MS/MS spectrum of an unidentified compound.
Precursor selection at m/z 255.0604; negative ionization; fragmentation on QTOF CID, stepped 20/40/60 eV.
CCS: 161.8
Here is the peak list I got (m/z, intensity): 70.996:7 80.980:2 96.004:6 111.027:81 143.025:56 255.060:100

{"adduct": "[M-H]-", "formula": "C14H12N2OS", "smiles": "Cc1cc(C(=O)Nc2cccc(C#N)c2)sc1C"}
